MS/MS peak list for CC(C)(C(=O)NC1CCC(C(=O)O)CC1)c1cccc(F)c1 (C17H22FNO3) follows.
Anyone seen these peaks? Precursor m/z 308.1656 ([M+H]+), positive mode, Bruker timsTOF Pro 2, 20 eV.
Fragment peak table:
- high [> 30 %]: 126.092 [C7H12NO+] 137.077 [C9H10F+] 308.166 [C17H23FNO3+]
- mid [5–30 %]: 182.098 [C10H13FNO+]
- low [≤ 5 %]: 109.046 [C7H6F+] 144.103 [C7H14NO2+] 262.160 [C16H21FNO+] 290.156 [C17H21FNO2+]
Ion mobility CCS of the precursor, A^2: 171.0
